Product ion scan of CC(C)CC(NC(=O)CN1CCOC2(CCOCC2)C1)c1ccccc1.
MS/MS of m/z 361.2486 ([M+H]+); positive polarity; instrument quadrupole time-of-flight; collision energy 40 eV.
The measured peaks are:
{"mz_array": [72.045, 74.061, 91.055, 97.065, 101.072, 105.071, 125.084, 147.118, 170.118, 215.139], "intensity_array": [3, 2, 100, 14, 9, 50, 5, 3, 76, 2], "ion": ["C3H6NO+", "C3H8NO+", "C7H7+", "C6H9O+", "C4H9N2O+", "C8H9+", "C7H11NO+", "C11H15+", "C9H16NO2+", "C10H19N2O3+"]}
